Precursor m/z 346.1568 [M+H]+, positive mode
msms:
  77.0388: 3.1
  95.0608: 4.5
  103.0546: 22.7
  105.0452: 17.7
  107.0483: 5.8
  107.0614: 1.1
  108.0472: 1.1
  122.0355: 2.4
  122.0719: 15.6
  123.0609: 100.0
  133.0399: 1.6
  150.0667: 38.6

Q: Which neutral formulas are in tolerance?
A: C20H24ClNO2 (-0.1 ppm), C18H20FN3O3 (+1.9 ppm), C14H24F4NO2P (+4.2 ppm), C10H25ClFN7OS (-5.4 ppm); 59 CHNOPSFCl formulas within 10 ppm
Q: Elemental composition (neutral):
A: C18H20FN3O3
Q: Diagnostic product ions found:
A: 77.0388 = phenyl
Q: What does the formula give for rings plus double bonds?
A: 10
Q: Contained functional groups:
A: ester; amide; benzene ring; pyrazole; aryl fluoride
Q: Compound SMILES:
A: C1CC1c1c(NC(=O)C(C)c2cccc(F)c2)n[nH]c1C(=O)OCC
Q: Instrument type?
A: Bruker timsTOF Pro 2
Q: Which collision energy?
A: 40 eV
Q: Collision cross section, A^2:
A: 181.1
